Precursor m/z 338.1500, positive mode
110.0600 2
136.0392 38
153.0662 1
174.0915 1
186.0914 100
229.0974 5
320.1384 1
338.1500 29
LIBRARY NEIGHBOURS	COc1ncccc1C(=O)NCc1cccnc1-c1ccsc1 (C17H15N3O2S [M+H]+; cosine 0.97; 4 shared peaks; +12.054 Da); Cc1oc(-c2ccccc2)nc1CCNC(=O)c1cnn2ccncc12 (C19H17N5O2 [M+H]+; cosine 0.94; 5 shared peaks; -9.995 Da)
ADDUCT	[M+H]+
NEUTRAL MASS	337.1426
CANDIDATE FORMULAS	C19H19N3O3 (+0.2 ppm), C11H21ClFN7O2 (-0.6 ppm), C17H21F2N3S (+0.9 ppm), C16H23ClF3NO (+2.1 ppm), C7H19F4N9S (+2.1 ppm); 25 CHNOPSFCl formulas within 5 ppm
FORMULA	C19H19N3O3
FRAGMENTS	229.0974 C13H13N2O2+; 186.0914 C12H12NO+; 136.0392 C7H6NO2+
SMILES	Cc1ccc(-c2nc(CCNC(=O)c3ccc(=O)n(C)c3)co2)cc1
INSTRUMENT	Orbitrap ID-X
COLLISION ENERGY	20% (normalized)
